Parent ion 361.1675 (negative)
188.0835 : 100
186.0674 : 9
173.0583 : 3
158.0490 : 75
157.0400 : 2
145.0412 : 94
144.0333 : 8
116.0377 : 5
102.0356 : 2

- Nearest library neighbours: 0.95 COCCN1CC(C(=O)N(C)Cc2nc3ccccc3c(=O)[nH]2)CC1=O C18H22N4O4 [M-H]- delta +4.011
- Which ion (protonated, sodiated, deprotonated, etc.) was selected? [M-H]-
- Formula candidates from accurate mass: C21H22N4O2 (+1.4 ppm), C12H28ClFN4O5 (+4.3 ppm), C19H21F3N4 (+8.1 ppm), C11H25F3N6O2S (+9.9 ppm); 69 CHNOPSFCl formulas within 10 ppm
- Which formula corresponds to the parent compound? C21H22N4O2
- Formula, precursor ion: C21H21N4O2-
- Molecular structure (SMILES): CN(Cc1nc2ccccc2c(=O)[nH]1)C(=O)NCC1(c2ccccc2)CC1
- Instrument: Bruker timsTOF Pro 2
- Which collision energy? 60 eV
- Collision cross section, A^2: 188.7
